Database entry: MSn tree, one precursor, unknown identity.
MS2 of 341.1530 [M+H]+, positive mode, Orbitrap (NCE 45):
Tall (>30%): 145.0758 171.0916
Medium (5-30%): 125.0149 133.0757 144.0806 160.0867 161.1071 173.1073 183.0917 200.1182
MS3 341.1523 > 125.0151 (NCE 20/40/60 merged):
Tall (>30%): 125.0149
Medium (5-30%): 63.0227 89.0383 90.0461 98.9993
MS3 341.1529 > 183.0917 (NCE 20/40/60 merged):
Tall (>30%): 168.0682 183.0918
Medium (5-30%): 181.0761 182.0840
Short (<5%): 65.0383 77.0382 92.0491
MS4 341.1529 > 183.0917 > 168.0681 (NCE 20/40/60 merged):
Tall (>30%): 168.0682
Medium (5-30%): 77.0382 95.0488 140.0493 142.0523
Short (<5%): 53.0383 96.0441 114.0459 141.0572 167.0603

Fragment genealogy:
C19H22ClN4+ -(C12H16N4)-> C7H6Cl+
C19H22ClN4+ -(C7H11ClN2)-> C12H11N2+ -(CH3)-> C11H8N2+
1. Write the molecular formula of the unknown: C19H21ClN4
2. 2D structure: Clc1cccc(CN=C2Nc3ccccc3NC23CCNCC3)c1
3. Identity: Liproxstatin-1
